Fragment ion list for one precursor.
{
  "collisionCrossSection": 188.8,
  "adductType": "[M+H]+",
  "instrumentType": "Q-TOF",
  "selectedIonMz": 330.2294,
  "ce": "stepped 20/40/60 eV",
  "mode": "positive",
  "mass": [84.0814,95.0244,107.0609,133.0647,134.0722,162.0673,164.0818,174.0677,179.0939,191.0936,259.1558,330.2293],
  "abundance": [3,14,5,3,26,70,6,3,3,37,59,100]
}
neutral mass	329.2216
precursor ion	C18H28N5O+
fragments	259.1558 C14H19N4O+, 191.0936 C9H11N4O+, 179.0939 C8H11N4O+, 164.0818 C8H10N3O+, 162.0673 C8H8N3O+, 134.0722 C7H8N3+
diagnostic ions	84.0814 = tetrahydropyridinium (piperidine type)
formula	C18H27N5O
groups	amide, tertiary amine, aniline nitrogen, piperidine, pyrrolidine, pyrimidine
smiles	CC1(N2CCCC2)CCN(C(=O)c2cnc(C3CC3)nc2N)CC1
